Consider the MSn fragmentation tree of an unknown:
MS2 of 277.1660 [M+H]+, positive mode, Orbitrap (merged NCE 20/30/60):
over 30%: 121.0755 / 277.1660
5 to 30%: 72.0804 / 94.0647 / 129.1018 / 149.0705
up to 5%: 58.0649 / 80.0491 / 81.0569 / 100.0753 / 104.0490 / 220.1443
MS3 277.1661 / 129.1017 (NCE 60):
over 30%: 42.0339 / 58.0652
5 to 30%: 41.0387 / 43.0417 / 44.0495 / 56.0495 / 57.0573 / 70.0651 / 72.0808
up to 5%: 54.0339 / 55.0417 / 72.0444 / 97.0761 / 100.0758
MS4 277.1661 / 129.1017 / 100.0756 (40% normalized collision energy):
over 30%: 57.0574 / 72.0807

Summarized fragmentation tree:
C14H21N4O2+, minus C8H8N2O gives C6H13N2O+, minus CH3N gives C5H10NO+
FORMULA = C14H20N4O2
SMILES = CC1CN(C(=O)C2CCCc3[nH]ncc32)CC(=O)N1C
